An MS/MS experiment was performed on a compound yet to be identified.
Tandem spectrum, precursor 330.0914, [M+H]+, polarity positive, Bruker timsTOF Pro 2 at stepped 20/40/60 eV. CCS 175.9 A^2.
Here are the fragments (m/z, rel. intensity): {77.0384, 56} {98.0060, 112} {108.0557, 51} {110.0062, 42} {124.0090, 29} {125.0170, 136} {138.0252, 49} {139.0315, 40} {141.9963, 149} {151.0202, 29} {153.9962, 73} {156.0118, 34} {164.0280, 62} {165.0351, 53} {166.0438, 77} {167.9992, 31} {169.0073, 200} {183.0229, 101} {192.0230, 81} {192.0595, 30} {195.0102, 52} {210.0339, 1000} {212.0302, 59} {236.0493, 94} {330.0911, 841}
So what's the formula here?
C16H15N3O3S
Enter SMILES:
Cn1cc(-c2ncc(C(=O)OCCOc3ccccc3)s2)cn1
